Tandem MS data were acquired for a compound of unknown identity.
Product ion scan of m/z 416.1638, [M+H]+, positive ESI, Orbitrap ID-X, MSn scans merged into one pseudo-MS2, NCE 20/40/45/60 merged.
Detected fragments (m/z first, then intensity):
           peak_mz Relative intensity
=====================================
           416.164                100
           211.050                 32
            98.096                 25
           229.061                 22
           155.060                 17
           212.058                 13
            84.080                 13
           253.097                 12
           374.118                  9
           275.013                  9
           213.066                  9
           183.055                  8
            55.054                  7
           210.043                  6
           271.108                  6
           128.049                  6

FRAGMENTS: 212.058 C12H8N2O2+; 211.050 C12H7N2O2+; 98.096 C6H12N+
DIAGNOSTIC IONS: 84.080 = tetrahydropyridinium (piperidine type)
FORMULA: C21H25N3O4S
RDBE: 11
NAME: 8-[(2-METHYLPIPERIDINO)SULFONYL]-11-PROPYLPYRIDO[3,2-B][1,4]BENZOXAZEPIN-10(11H)-ONE
SMILES: CCCN1C(=O)c2cc(S(=O)(=O)N3CCCCC3C)ccc2Oc2cccnc21
